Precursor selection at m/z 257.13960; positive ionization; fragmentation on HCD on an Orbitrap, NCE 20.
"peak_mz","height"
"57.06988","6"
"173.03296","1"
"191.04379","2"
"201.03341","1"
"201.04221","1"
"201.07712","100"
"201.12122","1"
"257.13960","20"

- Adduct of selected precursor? [M+H]+
- Formula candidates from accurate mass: C14H16N4O (-0.3 ppm), C10H21FO6 (+0.4 ppm), C6H18ClFN8 (-1.5 ppm), C9H16F4N4 (+4.7 ppm), C13H20O5 (+4.9 ppm); 7 CHNOPSFCl formulas within 5 ppm
- Which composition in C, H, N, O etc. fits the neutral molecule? C14H16N4O
- Fragment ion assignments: 201.07712 C10H9N4O+, 57.06988 C4H9+
- What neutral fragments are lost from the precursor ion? C4H8 (butene) to 201.07712
- Candidate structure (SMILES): CC(C)(C)n1cc(-c2cccc3[nH]c(=O)[nH]c23)cn1
